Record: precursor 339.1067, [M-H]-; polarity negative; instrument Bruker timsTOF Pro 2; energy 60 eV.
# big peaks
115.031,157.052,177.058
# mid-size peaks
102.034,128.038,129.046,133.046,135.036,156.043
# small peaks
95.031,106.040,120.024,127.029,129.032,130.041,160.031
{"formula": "C18H14F2N4O", "smiles": "O=C(Nc1cccc(F)c1-c1nc[nH]n1)C1CC1c1ccc(F)cc1"}
